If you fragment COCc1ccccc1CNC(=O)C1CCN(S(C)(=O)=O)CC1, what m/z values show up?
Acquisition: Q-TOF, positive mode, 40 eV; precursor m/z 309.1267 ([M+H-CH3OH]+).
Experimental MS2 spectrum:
    84.081 [100] <C5H10N+>
    120.081 [89] <C8H10N+>
    162.059 [64] <C6H12NO2S+>
    108.012 [36] <C2H6NO2S+>
    93.070 [18] <C7H9+>
    105.070 [18] <C8H9+>
    82.065 [14] <C5H8N+>
    83.073 [12] <C5H9N+>
    91.054 [7] <C7H7+>
    77.039 [5] <C6H5+>
    118.065 [5] <C8H8N+>
    174.092 [4] <C11H12NO+>
    164.055 [4]
Ion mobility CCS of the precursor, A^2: 162.8
